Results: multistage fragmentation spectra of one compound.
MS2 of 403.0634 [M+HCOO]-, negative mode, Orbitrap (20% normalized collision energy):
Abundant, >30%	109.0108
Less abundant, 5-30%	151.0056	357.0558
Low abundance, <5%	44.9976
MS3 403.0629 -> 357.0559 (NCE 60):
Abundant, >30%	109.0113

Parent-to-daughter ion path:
C18H16ClN4O3S- -(CH2O2)-> C17H14ClN4OS-
Give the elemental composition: C17H15ClN4OS
Output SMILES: O=C(NCCSc1ccccc1)c1cc(-n2cnnc2)ccc1Cl
